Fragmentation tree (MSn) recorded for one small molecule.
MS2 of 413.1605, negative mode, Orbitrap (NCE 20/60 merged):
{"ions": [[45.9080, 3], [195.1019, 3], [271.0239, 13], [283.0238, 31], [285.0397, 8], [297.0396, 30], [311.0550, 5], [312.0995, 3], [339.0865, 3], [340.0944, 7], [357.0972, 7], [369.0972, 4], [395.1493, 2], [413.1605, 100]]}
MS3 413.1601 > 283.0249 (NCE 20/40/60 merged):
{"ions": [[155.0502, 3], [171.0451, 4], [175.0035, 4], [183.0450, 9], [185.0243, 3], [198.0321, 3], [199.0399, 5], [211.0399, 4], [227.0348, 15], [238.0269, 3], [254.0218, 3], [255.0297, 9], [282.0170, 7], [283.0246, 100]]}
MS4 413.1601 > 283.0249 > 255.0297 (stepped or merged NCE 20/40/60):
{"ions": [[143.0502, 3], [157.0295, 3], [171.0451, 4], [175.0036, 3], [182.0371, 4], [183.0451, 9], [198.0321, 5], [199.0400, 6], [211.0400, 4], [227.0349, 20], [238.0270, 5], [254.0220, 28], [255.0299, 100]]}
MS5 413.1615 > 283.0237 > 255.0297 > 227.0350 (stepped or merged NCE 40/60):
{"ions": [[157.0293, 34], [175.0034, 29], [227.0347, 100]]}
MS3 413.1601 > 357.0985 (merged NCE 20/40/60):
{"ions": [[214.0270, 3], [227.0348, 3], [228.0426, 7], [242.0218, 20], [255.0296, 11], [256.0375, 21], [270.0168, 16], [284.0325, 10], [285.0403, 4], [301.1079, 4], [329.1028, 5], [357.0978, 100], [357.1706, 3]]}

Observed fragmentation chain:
C23H25O7- -(C8H18O)-> C15H7O6- -(CO)-> C14H7O5- -(CO)-> C13H7O4-
C23H25O7- -(C4H8)-> C19H17O7-
- Which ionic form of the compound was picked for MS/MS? [M-H]-
- Which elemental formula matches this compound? C23H26O7
- Any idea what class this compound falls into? Benzopyrans
- Which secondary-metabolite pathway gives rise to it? Shikimates and Phenylpropanoids; Xanthones; Plant xanthones
- Tentative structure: Oc1cc2oc3cc(O)c(CC=C(C)C)c(O)c3c(=O)c2c(CCC(C)(C)O)c1O
- So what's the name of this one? Garcinone C
- Found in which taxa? Garcinia mangostana, Garcinia xipshuanbannaensis
